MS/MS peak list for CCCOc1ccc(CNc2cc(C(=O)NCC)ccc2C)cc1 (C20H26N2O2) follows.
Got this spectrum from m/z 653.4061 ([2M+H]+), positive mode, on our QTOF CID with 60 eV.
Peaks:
# SHORT (<5%)
327.2054 / 282.1487 / 120.0803
# TALL (>30%)
191.1185 / 149.0965 / 107.0492
CCS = 262.5
